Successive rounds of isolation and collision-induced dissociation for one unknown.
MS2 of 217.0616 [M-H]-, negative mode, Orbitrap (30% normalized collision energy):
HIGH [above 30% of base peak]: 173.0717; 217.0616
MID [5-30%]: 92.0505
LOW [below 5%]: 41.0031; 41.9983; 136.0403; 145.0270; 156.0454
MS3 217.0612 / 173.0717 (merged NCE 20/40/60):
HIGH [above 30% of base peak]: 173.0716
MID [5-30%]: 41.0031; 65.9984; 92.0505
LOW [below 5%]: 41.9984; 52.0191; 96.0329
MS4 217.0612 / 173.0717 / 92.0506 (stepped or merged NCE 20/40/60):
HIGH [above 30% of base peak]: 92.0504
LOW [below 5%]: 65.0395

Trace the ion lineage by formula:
C11H9N2O3-, minus CO2 gives C10H9N2O-, minus C4H3NO gives C6H6N-
Empirical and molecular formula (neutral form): C11H10N2O3. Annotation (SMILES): CC1=NN(c2ccc(C(=O)O)cc2)C(=O)C1.
